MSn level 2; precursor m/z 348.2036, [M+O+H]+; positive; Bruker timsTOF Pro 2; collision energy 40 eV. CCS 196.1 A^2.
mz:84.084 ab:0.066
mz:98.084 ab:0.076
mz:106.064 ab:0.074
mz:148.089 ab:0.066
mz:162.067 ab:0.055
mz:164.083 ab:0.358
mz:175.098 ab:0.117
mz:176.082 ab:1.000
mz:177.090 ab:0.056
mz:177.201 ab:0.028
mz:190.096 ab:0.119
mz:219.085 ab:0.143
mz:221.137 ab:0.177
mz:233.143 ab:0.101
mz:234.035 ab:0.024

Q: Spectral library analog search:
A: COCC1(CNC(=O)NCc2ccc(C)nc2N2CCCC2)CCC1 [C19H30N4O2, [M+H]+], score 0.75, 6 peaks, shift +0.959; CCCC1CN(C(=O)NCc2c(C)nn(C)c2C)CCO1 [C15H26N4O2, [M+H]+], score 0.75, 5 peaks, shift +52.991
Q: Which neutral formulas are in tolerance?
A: C17H25N5O2 (+1.8 ppm), C12H25F4N5O (+5.7 ppm), C12H23F2N9 (-9.2 ppm); 17 CHNOPSFCl formulas within 10 ppm
Q: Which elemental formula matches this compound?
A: C17H25N5O2
Q: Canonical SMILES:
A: CN1CCN(c2ncc3c(n2)CCN(C(=O)OCC2CC2)C3)CC1
